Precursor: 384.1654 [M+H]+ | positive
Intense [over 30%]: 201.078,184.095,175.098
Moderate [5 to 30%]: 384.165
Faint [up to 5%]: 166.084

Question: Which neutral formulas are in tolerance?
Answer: C12H23F6N5S (+0.8 ppm), C15H26FNO9 (-2.7 ppm), C17H20F3N5O2 (+3.2 ppm), C22H23ClFN3 (+4.4 ppm), C16H24F3NO6 (+6.7 ppm); 85 CHNOPSFCl formulas within 10 ppm
Question: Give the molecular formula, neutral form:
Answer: C17H20F3N5O2
Question: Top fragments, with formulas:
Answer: 184.095 C7H13F3NO+, 175.098 C9H11N4+, 166.084 C7H11F3N+
Question: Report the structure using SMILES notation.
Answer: Cn1cnc(-c2ccc(NC(=O)NC(CC3CCCO3)C(F)(F)F)cc2)n1
Question: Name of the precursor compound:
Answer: 1-[4-(1-methyl-1H-1,2,4-triazol-3-yl)phenyl]-3-[1,1,1-trifluoro-3-(oxolan-2-yl)propan-2-yl]urea
Question: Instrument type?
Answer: Bruker timsTOF Pro 2
Question: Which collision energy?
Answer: 20 eV
Question: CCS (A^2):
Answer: 199.6
